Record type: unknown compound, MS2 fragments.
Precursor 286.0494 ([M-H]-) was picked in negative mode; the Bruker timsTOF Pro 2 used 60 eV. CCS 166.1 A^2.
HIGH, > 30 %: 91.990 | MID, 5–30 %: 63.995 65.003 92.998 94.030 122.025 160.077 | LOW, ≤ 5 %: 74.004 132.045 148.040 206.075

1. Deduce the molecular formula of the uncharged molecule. C12H14ClNO5
2. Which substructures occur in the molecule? carboxylic acid, amide, furan, aryl chloride
3. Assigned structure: O=C(O)CN(C(=O)c1ccc(Cl)o1)C1CCOCC1
